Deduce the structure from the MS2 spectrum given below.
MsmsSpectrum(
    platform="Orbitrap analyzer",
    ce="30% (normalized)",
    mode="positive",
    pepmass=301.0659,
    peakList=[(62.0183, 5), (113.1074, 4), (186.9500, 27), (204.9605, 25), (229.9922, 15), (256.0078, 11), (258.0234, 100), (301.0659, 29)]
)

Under [M+H]+, neutral M equals 301.0659 - 1.0073 = 300.0586 Da.
Allowing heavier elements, C11H17BrN4O fits at +0.2 ppm (RDBE 5).
Fragments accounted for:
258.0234 C9H13BrN3O+, loss of C2H5N
256.0078 C9H11BrN3O+, loss of dimethylamine or ethylamine (C2H7N)
229.9922 C7H9BrN3O+, loss of C4H9N
186.9500 C5H4BrN2O+, loss of C6H14N2
113.1074 C6H13N2+, loss of C5H5BrN2O
Parts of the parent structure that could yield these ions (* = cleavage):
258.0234 *CCN(CC*)C(=O)c1nn(C)cc1Br
256.0078 *CCN(CC*)C(=O)c1nn(C)cc1Br
186.9500 *C(=O)c1nn(C)cc1Br
113.1074 *N1CCN(CC)CC1
Everything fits CCN1CCN(C(=O)c2nn(C)cc2Br)CC1, a C11H17BrN4O molecule.
